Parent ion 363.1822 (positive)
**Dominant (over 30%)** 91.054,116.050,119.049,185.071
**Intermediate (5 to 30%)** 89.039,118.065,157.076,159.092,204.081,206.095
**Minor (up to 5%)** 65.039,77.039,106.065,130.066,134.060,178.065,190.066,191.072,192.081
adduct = [M+H]+
candidate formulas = C21H22N4O2 (+1.8 ppm), C10H25ClF2N8O2 (-2.2 ppm), C15H30ClF3N2S (-5.8 ppm), C18H28F2O3S (+6.1 ppm), C17H28ClFN2O3 (-6.4 ppm); 67 CHNOPSFCl formulas within 10 ppm
formula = C21H22N4O2
precursor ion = C21H23N4O2+
smiles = CCNC(=O)c1cccc(CNC(=O)c2cnc(C)n2-c2ccccc2)c1
instrument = Bruker timsTOF Pro 2
collision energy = 60 eV
ccs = 188.6
